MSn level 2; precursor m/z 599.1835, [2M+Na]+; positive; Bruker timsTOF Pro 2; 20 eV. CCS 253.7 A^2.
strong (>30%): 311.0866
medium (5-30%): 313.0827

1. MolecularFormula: C12H20N2O2S2
